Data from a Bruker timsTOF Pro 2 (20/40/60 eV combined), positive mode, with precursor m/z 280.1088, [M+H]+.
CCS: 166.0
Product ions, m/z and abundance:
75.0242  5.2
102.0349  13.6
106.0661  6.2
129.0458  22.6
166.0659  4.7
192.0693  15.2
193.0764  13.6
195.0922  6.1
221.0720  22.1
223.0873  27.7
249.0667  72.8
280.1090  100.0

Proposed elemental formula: C16H13N3O2. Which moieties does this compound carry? amide; benzene ring. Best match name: N-methyl-3-(quinoxalin-2-yloxy)benzamide. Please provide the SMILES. CNC(=O)c1cccc(Oc2cnc3ccccc3n2)c1.
